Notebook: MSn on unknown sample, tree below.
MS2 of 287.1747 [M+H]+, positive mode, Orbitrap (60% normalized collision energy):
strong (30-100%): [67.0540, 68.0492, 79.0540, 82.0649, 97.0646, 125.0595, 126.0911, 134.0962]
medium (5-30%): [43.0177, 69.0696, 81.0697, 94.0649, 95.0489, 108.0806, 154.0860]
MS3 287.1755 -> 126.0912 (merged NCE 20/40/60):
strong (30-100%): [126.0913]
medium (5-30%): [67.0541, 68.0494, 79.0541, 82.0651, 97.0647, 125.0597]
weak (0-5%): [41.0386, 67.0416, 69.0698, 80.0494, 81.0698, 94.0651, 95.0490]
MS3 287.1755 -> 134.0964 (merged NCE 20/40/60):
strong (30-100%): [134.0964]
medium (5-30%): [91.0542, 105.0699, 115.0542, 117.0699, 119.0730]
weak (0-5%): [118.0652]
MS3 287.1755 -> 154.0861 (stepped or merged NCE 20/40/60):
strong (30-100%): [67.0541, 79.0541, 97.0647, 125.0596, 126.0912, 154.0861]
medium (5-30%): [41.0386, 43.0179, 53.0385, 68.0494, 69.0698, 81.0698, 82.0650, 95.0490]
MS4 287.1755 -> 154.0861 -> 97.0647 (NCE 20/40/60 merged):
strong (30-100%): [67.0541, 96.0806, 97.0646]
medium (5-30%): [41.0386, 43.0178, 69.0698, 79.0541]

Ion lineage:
C17H23N2O2+ -(C10H11NO)-> C7H12NO+
C17H23N2O2+ -(C8H11NO2)-> C9H12N+
C17H23N2O2+ -(C9H11N)-> C8H12NO2+ -(C2H3NO)-> C6H9O+
Identify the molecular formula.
C17H22N2O2
Which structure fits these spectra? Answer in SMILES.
O=C(N1CCc2ccccc2C1)C12CNCC1CCOC2
